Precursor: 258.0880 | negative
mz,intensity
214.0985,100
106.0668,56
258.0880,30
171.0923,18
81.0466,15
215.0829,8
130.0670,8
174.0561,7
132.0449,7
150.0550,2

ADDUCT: [M-H]-
NEUTRAL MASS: 259.0957
CANDIDATE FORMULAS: C13H13N3O3 (-1.6 ppm), C6H19ClN5O2P (-4.7 ppm), C8H16F3N3OS (-5.2 ppm), C10H14FN3O4 (-6.0 ppm); 19 CHNOPSFCl formulas within 10 ppm
FORMULA: C13H13N3O3
FRAGMENTS: 214.0985 C12H12N3O-; 132.0449 C8H6NO-; 106.0668 C7H8N-; 81.0466 C4H5N2-
GROUPS: carboxylic acid, amide, benzene ring, pyrazole
SMILES: Cc1cc(C(=O)Nc2ccc(C(=O)O)c(C)c2)n[nH]1
INSTRUMENT: Bruker timsTOF Pro 2
COLLISION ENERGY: 20/40/60 eV combined
CCS: 160.9
